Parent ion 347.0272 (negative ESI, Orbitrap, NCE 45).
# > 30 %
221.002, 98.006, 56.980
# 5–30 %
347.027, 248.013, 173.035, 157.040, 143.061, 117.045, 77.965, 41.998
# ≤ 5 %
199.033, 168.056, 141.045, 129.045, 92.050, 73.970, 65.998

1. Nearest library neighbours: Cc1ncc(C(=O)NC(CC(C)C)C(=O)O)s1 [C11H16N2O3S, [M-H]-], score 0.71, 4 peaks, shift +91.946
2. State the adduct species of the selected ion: [M-H]-
3. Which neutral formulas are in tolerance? C11H16ClF3N2OS2 (0.0 ppm), C13H14ClFN2O4S (-0.6 ppm), C11H16ClF2O6P (+1.1 ppm), C14H12N4O3S2 (-1.7 ppm), C14H7ClF2N6O (+2.0 ppm); 68 CHNOPSFCl formulas within 5 ppm
4. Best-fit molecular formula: C14H12N4O3S2
5. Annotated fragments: 248.013 C10H6N3O3S-, 98.006 C4H4NS-, 77.965 NO2S-, 41.998 CNO-
6. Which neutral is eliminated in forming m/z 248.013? C4H5NS
7. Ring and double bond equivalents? 11
8. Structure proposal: Cc1ncc(C(=O)NS(=O)(=O)c2cnn(-c3ccccc3)c2)s1
